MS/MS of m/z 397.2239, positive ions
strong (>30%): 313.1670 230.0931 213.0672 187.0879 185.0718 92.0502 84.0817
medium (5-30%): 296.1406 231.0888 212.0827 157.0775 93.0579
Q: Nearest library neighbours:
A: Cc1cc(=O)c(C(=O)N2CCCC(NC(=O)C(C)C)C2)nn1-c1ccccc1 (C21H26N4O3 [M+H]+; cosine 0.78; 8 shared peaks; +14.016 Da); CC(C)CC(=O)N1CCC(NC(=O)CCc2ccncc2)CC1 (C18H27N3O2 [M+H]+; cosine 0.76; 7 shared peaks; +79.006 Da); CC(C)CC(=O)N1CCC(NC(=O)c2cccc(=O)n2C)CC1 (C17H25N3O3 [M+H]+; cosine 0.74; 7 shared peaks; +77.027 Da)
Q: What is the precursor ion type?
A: [M+H]+
Q: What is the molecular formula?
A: C22H28N4O3
Q: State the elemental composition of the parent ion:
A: C22H29N4O3+
Q: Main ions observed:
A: 313.1670 C17H21N4O2+; 296.1406 C17H18N3O2+; 230.0931 C12H12N3O2+; 213.0672 C12H9N2O2+; 187.0879 C11H11N2O+; 185.0718 C11H9N2O+; 92.0502 C6H6N+; 84.0817 C5H10N+
Q: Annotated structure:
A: CC(C)CC(=O)N1CCC(NC(=O)c2ncccc2OCc2ccncc2)CC1
Q: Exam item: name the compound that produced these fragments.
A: N-[1-(3-methylbutanoyl)piperidin-4-yl]-3-[(pyridin-4-yl)methoxy]pyridine-2-carboxamide
Q: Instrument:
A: Bruker timsTOF Pro 2
Q: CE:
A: 40 eV
Q: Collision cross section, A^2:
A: 189.8
